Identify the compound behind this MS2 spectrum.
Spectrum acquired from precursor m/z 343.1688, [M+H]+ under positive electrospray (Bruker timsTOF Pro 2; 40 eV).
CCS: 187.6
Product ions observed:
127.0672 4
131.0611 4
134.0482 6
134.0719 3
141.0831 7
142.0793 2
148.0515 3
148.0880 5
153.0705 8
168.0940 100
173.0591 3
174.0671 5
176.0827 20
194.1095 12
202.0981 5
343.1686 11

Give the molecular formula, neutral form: C17H19FN6O. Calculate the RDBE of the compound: 11. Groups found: aniline nitrogen; benzene ring; piperazine; imidazole; pyrimidine; aryl fluoride. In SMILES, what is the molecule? CCc1ncnc(N2CCN(c3cccc4[nH]c(=O)[nH]c34)CC2)c1F.
